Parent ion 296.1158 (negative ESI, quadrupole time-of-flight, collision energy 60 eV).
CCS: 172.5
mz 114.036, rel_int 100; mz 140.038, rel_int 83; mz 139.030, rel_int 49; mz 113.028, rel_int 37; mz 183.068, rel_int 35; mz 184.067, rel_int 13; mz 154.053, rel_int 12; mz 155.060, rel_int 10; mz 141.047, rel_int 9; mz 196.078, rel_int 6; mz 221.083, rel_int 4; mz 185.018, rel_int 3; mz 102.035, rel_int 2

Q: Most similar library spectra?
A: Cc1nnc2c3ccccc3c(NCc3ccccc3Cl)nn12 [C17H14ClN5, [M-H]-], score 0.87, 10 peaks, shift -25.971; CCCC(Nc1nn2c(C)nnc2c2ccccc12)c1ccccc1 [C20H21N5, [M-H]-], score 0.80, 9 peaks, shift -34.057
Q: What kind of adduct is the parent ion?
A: [M-H]-
Q: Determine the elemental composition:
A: C15H15N5O2
Q: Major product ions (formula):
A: 221.083 C13H9N4-; 183.068 C10H7N4-
Q: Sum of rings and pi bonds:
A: 11
Q: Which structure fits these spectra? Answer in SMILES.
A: OC(=O)C1CCCN1c1nn2c(C)nnc2c2ccccc12
Q: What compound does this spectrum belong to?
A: (2R)-1-{3-methyl-[1,2,4]triazolo[3,4-a]phthalazin-6-yl}pyrrolidine-2-carboxylic acid
